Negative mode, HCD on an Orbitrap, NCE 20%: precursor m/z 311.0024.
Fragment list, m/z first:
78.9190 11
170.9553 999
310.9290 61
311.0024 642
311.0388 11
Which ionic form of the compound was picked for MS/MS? [M-H]-. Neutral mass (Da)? 312.0110. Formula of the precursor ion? C12H12BrN2O3-. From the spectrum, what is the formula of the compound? C12H13BrN2O3. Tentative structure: c1(NC(=O)C2CCC(C(=O)O)C2)ccc(Br)cn1.
